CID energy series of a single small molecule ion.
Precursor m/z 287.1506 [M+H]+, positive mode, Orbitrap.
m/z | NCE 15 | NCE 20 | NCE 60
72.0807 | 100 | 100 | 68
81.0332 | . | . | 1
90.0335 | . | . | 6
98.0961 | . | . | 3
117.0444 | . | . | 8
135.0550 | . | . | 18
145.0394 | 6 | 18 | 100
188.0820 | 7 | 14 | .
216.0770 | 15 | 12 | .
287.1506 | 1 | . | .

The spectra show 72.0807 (C4H10N+) as the strongest signal at low energy, with 145.0394 (C8H5N2O+) taking its place at high energy.
1. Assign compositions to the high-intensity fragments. 216.0770 C11H10N3O2+, 188.0820 C10H10N3O+, 145.0394 C8H5N2O+, 135.0550 C7H7N2O+, 72.0807 C4H10N+
2. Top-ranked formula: C15H18N4O2
3. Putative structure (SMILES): CC(NC(=O)c1ccc2cn[nH]c2c1)C(=O)N1CCCC1
